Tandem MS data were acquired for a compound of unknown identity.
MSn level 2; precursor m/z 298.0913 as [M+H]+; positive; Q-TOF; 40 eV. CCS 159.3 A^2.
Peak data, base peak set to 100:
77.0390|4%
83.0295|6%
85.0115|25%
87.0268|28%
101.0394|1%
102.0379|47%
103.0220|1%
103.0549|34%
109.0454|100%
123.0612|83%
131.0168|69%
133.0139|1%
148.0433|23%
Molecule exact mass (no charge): 297.0835
What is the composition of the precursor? C14H17FNO3S+
Product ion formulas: 148.0433 C5H10NO2S+; 123.0612 C8H8F+; 109.0454 C7H6F+; 102.0379 C4H8NS+; 87.0268 C4H7S+; 77.0390 C6H5+
Write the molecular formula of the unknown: C14H16FNO3S
How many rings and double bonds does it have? 7
Which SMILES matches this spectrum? O=C(CCc1ccc(F)cc1)NC1(C(=O)O)CCSC1
